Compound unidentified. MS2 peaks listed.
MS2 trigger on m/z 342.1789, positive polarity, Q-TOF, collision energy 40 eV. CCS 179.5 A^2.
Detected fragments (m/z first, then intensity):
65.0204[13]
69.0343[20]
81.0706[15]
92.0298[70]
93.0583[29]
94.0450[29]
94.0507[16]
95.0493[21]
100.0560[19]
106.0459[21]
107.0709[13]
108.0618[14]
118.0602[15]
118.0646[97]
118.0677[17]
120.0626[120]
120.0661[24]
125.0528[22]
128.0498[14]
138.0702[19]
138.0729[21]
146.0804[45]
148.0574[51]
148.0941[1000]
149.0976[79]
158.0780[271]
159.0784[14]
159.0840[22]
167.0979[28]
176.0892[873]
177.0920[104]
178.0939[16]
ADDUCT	[M+H]+
PRECURSOR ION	C17H23F3N3O+
FRAGMENTS	176.0892 C8H12F2NO+, 158.0780 C8H10F2N+, 148.0941 C7H12F2N+, 120.0626 C5H8F2N+, 118.0646 C8H8N+
FORMULA	C17H22F3N3O
RDBE	7
SMILES	O=C(Nc1ccc(F)cc1NC1CC1)C1CCN(CC(F)F)CC1
